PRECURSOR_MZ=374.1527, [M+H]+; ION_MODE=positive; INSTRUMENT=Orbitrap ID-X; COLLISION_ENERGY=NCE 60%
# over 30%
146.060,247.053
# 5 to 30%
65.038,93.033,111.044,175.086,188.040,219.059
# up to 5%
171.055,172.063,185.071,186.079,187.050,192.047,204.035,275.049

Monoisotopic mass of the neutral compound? 373.1460
Which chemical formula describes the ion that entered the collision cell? C19H24N3O3S+
Give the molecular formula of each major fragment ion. 247.053 C12H11N2O2S+, 219.059 C11H11N2OS+, 188.040 C10H8N2S+, 93.033 C6H5O+, 65.038 C5H5+
Label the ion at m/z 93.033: C6H5O+
What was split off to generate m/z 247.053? C7H13NO
Composition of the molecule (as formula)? C19H23N3O3S
Calculate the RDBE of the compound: 10
Substructures: amide; methoxy; thioether; benzene ring
Write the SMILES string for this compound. COc1ccccc1-n1ccnc(SCC(=O)NC2CCCCC2)c1=O
